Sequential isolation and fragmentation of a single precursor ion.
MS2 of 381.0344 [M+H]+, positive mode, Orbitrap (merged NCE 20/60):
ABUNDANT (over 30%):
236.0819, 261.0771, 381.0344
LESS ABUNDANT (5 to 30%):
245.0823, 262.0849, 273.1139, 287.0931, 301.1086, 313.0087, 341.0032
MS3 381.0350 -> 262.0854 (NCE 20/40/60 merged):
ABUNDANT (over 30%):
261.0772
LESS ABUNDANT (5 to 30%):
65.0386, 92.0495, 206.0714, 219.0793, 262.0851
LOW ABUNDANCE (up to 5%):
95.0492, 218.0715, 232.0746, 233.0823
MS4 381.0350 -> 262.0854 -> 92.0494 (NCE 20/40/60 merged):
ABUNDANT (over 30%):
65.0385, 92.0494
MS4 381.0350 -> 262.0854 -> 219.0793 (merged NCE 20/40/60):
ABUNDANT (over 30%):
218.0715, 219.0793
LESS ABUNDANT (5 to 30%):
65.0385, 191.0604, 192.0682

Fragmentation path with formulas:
C18H14BrN4O+ -(C3H4Br)-> C15H10N4O+ -(C9H4N3O)-> C6H6N+
C18H14BrN4O+ -(C3H4Br)-> C15H10N4O+ -(CHNO)-> C14H9N3+
Based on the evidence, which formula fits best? C18H13BrN4O. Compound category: Organoheterocyclic compounds > Diazanaphthalenes > Benzodiazines. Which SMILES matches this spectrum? CC#CC(=O)Nc1ccc2ncnc(Nc3cccc(Br)c3)c2c1.
